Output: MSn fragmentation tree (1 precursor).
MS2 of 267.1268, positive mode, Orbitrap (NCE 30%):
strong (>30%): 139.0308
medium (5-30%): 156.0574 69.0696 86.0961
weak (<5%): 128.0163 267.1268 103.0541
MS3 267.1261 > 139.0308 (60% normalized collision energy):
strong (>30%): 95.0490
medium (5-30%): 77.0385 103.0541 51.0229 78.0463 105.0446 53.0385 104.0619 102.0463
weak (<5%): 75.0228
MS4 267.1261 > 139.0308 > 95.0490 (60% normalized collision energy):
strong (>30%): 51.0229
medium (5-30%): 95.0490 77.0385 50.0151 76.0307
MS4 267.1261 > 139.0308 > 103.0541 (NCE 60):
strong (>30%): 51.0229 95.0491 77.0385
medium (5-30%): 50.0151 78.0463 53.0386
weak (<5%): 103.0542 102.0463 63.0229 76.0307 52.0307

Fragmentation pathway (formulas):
C14H20ClN2O+ -(C6H12N2O)-> C8H8Cl+ -(ClH)-> C8H7+
{"adduct": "[M+H]+", "formula": "C14H19ClN2O", "smiles": "O=C(NCCc1cccc(Cl)c1)NCC1CCC1"}
